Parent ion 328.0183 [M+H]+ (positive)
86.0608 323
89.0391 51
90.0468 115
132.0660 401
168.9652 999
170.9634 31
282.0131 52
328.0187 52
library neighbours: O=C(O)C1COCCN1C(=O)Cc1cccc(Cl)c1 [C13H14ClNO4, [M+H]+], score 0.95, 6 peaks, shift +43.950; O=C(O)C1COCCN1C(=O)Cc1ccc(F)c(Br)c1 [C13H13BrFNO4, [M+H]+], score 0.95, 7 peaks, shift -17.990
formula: C13H14BrNO4
fragments: 168.9652 C7H6Br+; 132.0660 C5H10NO3+; 86.0608 C4H8NO+
smiles: O=C(O)C1COCCN1C(=O)Cc1ccccc1Br
instrument: Bruker timsTOF Pro 2
collision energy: 20/40/60 eV combined
ccs: 159.5
